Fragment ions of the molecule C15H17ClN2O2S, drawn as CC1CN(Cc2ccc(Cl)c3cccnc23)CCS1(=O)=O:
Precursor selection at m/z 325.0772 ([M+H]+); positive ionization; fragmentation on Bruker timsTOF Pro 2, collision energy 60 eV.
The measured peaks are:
114.0466 ... 6%
140.0500 ... 7% C10H6N+
141.0577 ... 100% C10H7N+
150.0111 ... 3%
176.0266 ... 41% C10H7ClN+
Ion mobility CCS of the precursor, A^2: 168.6
